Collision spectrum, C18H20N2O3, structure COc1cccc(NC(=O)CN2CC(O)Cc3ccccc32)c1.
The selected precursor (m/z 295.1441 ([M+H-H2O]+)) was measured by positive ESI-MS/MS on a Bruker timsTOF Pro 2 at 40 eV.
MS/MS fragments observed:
Mass       Abund
115.0533   5
116.0614   8
117.0706   19
130.0660   43
136.0767   20
143.0743   4
144.0817   100
